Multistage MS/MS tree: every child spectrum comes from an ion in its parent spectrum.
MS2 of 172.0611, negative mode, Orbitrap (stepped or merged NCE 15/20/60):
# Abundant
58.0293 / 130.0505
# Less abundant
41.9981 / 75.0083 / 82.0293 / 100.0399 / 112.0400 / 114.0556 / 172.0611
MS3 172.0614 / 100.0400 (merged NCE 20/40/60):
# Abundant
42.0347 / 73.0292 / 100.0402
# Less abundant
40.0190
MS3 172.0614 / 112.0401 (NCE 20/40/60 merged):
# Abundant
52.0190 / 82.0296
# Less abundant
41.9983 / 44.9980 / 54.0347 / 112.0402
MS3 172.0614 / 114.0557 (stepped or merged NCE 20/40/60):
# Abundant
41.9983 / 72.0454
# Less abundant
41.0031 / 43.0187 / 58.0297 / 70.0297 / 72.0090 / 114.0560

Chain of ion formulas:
C7H10NO4-, minus C3H4O2 gives C4H6NO2-
C7H10NO4-, minus C2H4O2 gives C5H6NO2-
C7H10NO4-, minus C2H2O2 gives C5H8NO2-
Adduct	[M-H]-
Formula	C7H11NO4
Smiles	CC(=O)N1CC(OCC(=O)O)C1
